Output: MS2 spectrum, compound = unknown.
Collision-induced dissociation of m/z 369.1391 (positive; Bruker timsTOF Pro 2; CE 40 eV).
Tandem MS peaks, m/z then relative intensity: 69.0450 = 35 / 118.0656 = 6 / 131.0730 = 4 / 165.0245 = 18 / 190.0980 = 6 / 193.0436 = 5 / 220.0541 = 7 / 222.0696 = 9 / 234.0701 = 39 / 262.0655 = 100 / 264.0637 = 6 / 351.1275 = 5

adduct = [M+H]+
formula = C19H20N4O2S
smiles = c1cc(NC(=O)CSc2nnc(C)n2-c2ccc(OC)cc2)ccc1C
name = 2-{[4-(4-methoxyphenyl)-5-methyl-4H-1,2,4-triazol-3-yl]sulfanyl}-N-(4-methylphenyl)acetamide
